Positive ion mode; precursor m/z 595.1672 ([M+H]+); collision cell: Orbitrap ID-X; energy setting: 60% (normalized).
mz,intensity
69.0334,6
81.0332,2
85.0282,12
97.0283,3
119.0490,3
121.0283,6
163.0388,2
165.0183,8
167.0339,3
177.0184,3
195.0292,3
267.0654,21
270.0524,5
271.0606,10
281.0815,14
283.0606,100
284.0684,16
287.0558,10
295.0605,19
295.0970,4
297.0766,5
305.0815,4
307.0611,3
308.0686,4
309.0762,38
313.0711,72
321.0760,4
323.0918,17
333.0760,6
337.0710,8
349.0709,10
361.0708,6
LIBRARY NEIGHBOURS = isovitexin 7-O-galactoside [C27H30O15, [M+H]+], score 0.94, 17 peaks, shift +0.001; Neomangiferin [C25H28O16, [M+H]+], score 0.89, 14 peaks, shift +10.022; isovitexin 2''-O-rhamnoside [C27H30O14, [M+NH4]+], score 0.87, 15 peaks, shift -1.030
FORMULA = C27H30O15
PRECURSOR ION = C27H31O15+
FRAGMENTS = 313.0711 C17H13O6+; 309.0762 C18H13O5+; 295.0605 C17H11O5+; 284.0684 C16H12O5+; 283.0606 C16H11O5+; 281.0815 C17H13O4+; 267.0654 C16H11O4+; 85.0282 C4H5O2+
RDBE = 13
CLASS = Flavonoid glycosides
NP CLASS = Shikimates and Phenylpropanoids / Flavonoids
SMILES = O=c1cc(-c2ccc(O)cc2)oc2c(C3OC(CO)C(O)C(O)C3OC3OC(CO)C(O)C(O)C3O)c(O)cc(O)c12
REPORTED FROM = Cannabis sativa, Trollius ledebouri, Adonis aleppica
